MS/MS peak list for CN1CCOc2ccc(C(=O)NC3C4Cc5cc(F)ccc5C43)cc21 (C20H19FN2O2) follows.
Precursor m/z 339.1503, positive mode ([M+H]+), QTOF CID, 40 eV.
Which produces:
176.071 = 100% = C10H10NO2+,
148.076 = 65%,
147.061 = 38% = C10H8F+,
146.053 = 4% = C10H7F+,
133.053 = 5%,
127.055 = 3%,
120.045 = 5%
Collision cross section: 267.0
